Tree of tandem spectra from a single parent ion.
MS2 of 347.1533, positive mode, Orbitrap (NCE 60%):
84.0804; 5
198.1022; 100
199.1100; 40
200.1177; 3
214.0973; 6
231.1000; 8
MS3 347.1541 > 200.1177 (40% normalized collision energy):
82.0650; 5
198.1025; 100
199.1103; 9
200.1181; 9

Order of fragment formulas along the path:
C17H23N4O2S+ -(C5H9NO2S)-> C12H14N3+
ADDUCT	[M+H]+
FORMULA	C17H22N4O2S
SMILES	c1cc(S(=O)(=O)N2CCCCC2)ccc1Nc1nc(C)cc(C)n1
